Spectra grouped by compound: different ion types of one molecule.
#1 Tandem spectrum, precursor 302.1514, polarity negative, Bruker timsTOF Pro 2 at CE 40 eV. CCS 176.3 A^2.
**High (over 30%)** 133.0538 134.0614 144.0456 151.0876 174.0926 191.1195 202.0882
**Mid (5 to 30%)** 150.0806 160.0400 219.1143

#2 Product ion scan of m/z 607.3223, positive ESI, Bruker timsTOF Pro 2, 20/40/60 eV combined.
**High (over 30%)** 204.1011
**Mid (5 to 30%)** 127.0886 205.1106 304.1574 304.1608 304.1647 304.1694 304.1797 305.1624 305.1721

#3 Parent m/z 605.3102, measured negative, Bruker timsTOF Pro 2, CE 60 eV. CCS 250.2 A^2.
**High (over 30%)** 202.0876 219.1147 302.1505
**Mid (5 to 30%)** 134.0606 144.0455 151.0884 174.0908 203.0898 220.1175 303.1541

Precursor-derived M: 303.1587 from 302.1514 as [M-H]-, 303.1575 from 607.3223 as [2M+H]+, 303.1587 from 605.3102 as [2M-H]-.
Formula: C16H21N3O3
Fragments: from the [2M-H]- precursor, 302.1505 C16H20N3O3-, 219.1147 C12H15N2O2-, 202.0876 C12H12NO2-, 174.0908 C11H12NO-, 134.0606 C8H8NO-
Smiles: C=CCNC(=O)NC(C)c1ccc2c(c1)OC(CC)C(=O)N2
Name: 1-[1-(2-ethyl-3-oxo-3,4-dihydro-2H-1,4-benzoxazin-7-yl)ethyl]-3-(prop-2-en-1-yl)urea
